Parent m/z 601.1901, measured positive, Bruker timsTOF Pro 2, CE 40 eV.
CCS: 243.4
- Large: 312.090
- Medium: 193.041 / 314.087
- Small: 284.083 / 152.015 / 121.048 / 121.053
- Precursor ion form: [2M+Na]+
- Give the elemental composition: C13H15N5OS
- Tentative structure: O=C(CSCc1nnnn1-c1ccccc1)NC1CC1
